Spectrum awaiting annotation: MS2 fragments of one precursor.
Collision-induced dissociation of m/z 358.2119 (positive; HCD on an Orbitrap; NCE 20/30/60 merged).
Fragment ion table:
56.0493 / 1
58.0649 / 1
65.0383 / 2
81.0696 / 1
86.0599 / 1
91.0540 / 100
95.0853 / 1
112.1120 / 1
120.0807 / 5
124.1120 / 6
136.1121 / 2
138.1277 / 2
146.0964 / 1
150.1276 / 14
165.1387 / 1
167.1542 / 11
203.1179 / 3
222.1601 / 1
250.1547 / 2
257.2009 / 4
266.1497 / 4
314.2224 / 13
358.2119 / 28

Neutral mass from [M+H]+: 358.2119 - 1.0073 = 357.2046 Da.
21 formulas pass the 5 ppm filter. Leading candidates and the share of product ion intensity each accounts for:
C14H28N7O2P +1.2 ppm, 90%
C20H27N3O3 -1.7 ppm, 100%
C13H24FN9O2 +2.6 ppm, 90%
Fragment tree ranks C20H27N3O3 first (-1.7 ppm, RDBE 9).
Interpretation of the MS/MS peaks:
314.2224 C19H28N3O+, loss of carbon dioxide (CO2)
266.1497 C13H20N3O3+, loss of toluene (C7H8)
167.1542 C10H19N2+, loss of C10H9NO3
150.1276 C10H16N+, loss of C10H12N2O3
124.1120 C8H14N+, loss of C12H14N2O3
120.0807 C8H10N+, loss of C12H18N2O3
91.0540 C7H7+, loss of C13H21N3O3; benzyl/tropylium
Structure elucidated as O=C(NCC(=O)N1CC(N2CC3CCCC3C2)C1)OCc1ccccc1; its formula is C20H27N3O3.
